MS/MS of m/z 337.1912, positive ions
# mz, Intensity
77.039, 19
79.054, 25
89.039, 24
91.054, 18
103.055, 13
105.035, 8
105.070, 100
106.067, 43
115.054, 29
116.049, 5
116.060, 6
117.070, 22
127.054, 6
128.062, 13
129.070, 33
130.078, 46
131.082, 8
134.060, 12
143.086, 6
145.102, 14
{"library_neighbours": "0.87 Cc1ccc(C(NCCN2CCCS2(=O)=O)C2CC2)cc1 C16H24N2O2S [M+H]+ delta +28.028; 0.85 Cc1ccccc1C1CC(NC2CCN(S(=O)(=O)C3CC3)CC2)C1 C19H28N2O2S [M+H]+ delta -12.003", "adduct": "[M+H]+", "formula": "C21H24N2O2", "diagnostic_ions": "91.054 = benzyl/tropylium; 77.039 = phenyl", "smiles": "CC(=O)NCc1ccc(C(=O)NC(c2ccc(C)cc2)C2CC2)cc1", "instrument": "Bruker timsTOF Pro 2", "collision_energy": "60 eV", "ccs": "191.5"}
